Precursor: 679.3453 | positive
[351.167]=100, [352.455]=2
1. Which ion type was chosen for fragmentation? [2M+Na]+
2. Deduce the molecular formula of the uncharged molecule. C19H24N2O3
3. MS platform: Bruker timsTOF Pro 2
4. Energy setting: 20 eV
5. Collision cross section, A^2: 258.0
